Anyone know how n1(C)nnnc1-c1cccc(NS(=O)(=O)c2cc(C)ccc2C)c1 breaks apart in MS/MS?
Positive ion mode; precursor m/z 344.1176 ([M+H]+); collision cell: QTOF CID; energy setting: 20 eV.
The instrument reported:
105.070 6 C8H9+
132.069 4
169.032 8 C8H9O2S+
223.123 3
287.086 19
301.101 100
344.118 64 C16H18N5O2S+
CCS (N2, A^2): 182.9
